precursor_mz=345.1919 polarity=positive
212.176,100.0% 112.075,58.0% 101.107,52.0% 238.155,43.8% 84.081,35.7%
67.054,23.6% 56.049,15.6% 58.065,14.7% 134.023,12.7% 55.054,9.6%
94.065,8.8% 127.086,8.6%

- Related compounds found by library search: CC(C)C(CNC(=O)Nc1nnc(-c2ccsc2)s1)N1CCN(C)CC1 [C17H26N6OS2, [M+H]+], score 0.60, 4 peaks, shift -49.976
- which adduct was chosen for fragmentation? [M+H]+
- Which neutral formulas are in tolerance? C18H24N4O3 (-0.6 ppm), C18H32O2S2 (+0.7 ppm), C15H28ClF3N2O (+1.2 ppm), C15H30F2O4S (+3.9 ppm); 22 CHNOPSFCl formulas within 5 ppm
- Based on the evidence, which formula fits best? C18H24N4O3
- Telltale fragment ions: 84.081 = tetrahydropyridinium (piperidine type)
- Suggested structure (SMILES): C1(C(=O)N2CCN(C)CC2)CCN(C(=O)c2cc3occc3[nH]2)CC1
- Which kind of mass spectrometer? Orbitrap ID-X, MSn scans merged into one pseudo-MS2
- CE: NCE 20/30/40/60 merged
